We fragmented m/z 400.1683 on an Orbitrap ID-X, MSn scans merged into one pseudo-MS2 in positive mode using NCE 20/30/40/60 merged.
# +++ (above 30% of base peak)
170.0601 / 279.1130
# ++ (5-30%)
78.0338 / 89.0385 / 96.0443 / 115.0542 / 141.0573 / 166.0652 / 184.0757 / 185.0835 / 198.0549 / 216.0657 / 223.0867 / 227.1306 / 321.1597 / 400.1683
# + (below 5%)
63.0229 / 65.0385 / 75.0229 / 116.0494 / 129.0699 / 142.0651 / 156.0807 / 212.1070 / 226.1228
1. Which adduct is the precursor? [M+H]+
2. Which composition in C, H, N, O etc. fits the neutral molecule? C21H25N3O3S
3. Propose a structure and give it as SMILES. O=C(c1cccc(Oc2ccccn2)c1)N1CCCC12CCCS(=O)(=NC)C2
